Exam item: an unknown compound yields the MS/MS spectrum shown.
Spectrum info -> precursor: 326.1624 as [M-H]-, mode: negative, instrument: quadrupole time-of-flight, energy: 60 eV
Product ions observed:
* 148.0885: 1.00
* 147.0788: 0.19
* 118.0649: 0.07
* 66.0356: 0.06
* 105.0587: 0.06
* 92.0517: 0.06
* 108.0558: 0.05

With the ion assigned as [M-H]-, the free molecule has mass 326.1624 + 1.0073 = 327.1697.
Accurate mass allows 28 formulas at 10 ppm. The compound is C17H21N5O2 (+0.5 ppm, 10 rings plus double bonds).
MS2 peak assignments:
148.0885 C8H10N3-, loss of C9H10N2O2
108.0558 C5H6N3-, loss of C12H14N2O2
92.0517 C6H6N-, loss of C11H14N4O2
66.0356 C4H4N-, loss of C13H16N4O2
Everything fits C1(c2n[nH]c(C3CCC(CNC(=O)c4cccnc4C)O3)n2)CC1, a C17H21N5O2 molecule.
